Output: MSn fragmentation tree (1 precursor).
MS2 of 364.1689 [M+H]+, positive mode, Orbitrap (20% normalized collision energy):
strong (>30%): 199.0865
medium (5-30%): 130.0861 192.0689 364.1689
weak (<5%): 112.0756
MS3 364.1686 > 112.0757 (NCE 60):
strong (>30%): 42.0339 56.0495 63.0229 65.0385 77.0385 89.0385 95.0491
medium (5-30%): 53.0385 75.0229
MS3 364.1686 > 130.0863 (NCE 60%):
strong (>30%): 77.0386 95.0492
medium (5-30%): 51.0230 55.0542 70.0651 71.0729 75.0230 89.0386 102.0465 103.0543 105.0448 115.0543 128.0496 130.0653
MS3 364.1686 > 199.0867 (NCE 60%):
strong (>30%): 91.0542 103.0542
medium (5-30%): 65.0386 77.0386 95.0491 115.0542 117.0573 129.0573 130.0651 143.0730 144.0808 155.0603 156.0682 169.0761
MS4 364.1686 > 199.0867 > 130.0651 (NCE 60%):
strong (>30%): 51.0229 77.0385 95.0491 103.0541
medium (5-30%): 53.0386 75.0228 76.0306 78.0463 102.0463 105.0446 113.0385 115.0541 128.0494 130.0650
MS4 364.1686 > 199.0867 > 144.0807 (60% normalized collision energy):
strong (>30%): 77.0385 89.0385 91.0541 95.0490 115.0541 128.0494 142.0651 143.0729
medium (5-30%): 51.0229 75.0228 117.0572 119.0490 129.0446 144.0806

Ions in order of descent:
C18H26N3O3S+ -(C12H16N2O2S)-> C6H10NO+
C18H26N3O3S+ -(C6H15NO2S)-> C12H11N2O+ -(C2HNO)-> C10H10N+
Proposed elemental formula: C18H25N3O3S. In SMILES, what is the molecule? Cc1ccccc1-n1ncc(C(=O)N(C)CC(C)(C)S(C)(=O)=O)c1C.
